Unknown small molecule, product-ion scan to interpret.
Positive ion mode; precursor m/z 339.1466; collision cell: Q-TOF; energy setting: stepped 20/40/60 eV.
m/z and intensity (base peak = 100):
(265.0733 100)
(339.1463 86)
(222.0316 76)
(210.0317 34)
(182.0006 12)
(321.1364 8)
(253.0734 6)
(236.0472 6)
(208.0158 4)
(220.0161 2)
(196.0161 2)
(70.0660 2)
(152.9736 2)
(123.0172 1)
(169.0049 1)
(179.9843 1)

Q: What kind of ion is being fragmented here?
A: [M+H]+
Q: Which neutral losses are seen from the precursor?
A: H2O (water) to 321.1364
Q: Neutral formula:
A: C13H21F3N4OS
Q: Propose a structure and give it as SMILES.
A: CC(C)(O)CCN1CCCN(c2nnc(C(F)(F)F)s2)CC1
